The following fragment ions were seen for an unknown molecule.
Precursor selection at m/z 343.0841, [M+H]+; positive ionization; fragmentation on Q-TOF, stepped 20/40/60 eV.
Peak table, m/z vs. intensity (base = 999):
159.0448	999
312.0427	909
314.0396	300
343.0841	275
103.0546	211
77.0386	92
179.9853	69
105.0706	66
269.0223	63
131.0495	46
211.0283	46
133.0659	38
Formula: C18H15ClN2O3
Smiles: Cc1c(C(=O)Nc2ccc(Cl)c(C(=O)NC)c2)oc2ccccc12
Name: N-[4-chloro-3-(methylcarbamoyl)phenyl]-3-methyl-1-benzofuran-2-carboxamide
